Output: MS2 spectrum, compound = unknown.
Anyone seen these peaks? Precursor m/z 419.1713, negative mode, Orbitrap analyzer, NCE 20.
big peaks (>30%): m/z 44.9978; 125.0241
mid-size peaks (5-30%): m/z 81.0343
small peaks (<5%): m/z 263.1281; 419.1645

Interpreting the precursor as [M+HCOO]- gives M = 419.1713 - 44.9982, i.e. 374.1731 Da.
5 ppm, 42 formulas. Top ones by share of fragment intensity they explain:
C17H22F4N4O +0.3 ppm, 100%
C21H26O6 +0.4 ppm, 100%
C17H23ClN8 -0.9 ppm, 100%
C18H27FO7 -2.6 ppm, 100%
C22H22N4O2 -3.2 ppm, 100%
Rather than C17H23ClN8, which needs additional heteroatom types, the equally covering C21H26O6 is selected (+0.4 ppm, RDBE 9).
How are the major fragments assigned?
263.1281 C15H19O4-, loss of C7H8O4
125.0241 C6H5O3-, loss of C16H22O5
81.0343 C5H5O-, loss of C17H22O7
44.9978 CHO2-, loss of C21H26O6
Annotated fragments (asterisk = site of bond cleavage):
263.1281 *OC1C=C2COC(=O)C2(O)C2(C)CCCC(C)(C)C12
125.0241 *OC(=O)C=CC=CC=O
81.0343 *C=CC=CC=O
Identified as Ustusolate e (C21H26O6); SMILES: O=CC=CC=CC(=O)OC1C=C2COC(=O)C2(O)C2(C)CCCC(C)(C)C12
Biosynthesis-based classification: Terpenoids; Sesquiterpenoids
Which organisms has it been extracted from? Aspergillus ustus
